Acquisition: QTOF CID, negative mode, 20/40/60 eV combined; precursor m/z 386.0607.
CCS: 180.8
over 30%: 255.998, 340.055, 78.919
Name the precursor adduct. [M+HCOO]-. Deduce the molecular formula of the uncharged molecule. C15H20BrNO3. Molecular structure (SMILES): COc1cc(Br)cc(CNC(=O)CC2(O)CCCC2)c1. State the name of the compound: N-[(3-bromo-5-methoxyphenyl)methyl]-2-(1-hydroxycyclopentyl)acetamide.
